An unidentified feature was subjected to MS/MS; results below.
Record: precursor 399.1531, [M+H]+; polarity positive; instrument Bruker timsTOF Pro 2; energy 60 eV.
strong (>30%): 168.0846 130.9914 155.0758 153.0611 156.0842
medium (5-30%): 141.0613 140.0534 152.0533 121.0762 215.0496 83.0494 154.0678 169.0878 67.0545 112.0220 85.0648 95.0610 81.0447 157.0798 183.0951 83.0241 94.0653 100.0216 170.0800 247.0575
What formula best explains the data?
C17H26N4O3S2
Please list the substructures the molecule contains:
sulfonamide; pyrazole; thiazole
SMILES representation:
CC(C)(C)c1csc(CCNS(=O)(=O)c2cnn(C3CCOCC3)c2)n1
